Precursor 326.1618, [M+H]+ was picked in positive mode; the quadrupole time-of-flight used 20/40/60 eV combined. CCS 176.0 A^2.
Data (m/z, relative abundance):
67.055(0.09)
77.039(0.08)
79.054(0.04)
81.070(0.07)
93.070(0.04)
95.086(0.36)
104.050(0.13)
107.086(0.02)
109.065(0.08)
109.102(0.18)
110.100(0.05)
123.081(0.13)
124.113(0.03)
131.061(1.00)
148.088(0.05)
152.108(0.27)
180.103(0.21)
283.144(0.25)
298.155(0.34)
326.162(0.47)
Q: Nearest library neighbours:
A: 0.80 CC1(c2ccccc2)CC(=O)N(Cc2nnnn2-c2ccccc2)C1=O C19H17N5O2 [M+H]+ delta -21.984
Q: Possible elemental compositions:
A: C17H19N5O2 (+2.0 ppm), C15H24N3O3P (-3.1 ppm), C17H27NOS2 (+3.4 ppm), C16H24ClN3O2 (-3.6 ppm), C9H23N7O4S (+4.0 ppm); 31 CHNOPSFCl formulas within 10 ppm
Q: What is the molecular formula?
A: C17H19N5O2
Q: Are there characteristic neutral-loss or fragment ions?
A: 77.039 = phenyl
Q: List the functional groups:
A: imide, benzene ring
Q: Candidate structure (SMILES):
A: O=C1CC2(CCCCC2)C(=O)N1Cc1nnnn1-c1ccccc1
Q: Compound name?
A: 2-[(1-phenyl-1H-1,2,3,4-tetrazol-5-yl)methyl]-2-azaspiro[4.5]decane-1,3-dione
